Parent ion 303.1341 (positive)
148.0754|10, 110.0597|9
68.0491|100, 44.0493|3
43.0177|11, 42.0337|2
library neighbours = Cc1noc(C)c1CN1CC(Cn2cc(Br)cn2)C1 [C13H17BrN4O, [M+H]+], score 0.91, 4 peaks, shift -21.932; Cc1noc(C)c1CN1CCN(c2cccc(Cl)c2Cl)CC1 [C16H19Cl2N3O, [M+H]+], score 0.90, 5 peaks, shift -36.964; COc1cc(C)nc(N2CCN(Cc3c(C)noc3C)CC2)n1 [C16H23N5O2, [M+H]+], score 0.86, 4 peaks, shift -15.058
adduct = [M+H]+
neutral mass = 302.1267
formula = C16H18N2O4
groups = carboxylic acid, tertiary amine, benzene ring
smiles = Cc1noc(C)c1CN1CCOc2ccccc2C1C(=O)O
instrument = Orbitrap ID-X
collision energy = 60% (normalized)
